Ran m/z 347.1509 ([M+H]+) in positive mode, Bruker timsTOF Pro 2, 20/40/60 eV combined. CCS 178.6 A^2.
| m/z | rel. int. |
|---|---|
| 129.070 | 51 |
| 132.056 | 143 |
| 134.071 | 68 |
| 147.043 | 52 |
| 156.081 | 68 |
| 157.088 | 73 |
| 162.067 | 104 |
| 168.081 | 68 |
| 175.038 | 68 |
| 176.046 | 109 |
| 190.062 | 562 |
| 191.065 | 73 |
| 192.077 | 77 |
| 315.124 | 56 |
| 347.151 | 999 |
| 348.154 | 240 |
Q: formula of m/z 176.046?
C8H6N3O2+
What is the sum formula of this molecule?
C20H18N4O2
Compute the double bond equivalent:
14
Canonical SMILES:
c1ccc2ccccc2c1N(C)C(=O)c1cnc2c(cnn2C)c1OC
